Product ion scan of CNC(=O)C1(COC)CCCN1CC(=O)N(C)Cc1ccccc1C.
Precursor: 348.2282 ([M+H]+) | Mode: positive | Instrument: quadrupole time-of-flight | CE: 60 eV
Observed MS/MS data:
77.0393 (6)(C6H5+) 80.0512 (4)(C5H6N+) 81.0589 (4)(C5H7N+) 82.0665 (49)(C5H8N+) 85.0654 (8)(C5H9O+)
86.0599 (5)(C4H8NO+) 94.0767 (5) 96.0824 (13)(C6H10N+) 98.0604 (18)(C5H8NO+) 99.0448 (4)(C5H7O2+)
103.0551 (3)(C8H7+) 105.0705 (40)(C8H9+) 110.0612 (17)(C6H8NO+) 111.0676 (13)(C6H9NO+) 114.0921 (100)(C6H12NO+)
126.0921 (59)(C7H12NO+)
Ion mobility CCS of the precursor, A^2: 181.9
